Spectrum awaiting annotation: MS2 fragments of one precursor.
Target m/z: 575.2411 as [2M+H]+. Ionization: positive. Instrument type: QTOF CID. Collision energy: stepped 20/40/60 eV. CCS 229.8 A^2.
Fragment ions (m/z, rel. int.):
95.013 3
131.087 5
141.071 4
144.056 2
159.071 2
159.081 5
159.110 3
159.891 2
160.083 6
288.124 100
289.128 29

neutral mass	287.1158
precursor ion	C32H35N2O8+
formula	C16H17NO4
smiles	c1(C2CC(O)CN2C(=O)c2ccoc2)cccc(OC)c1
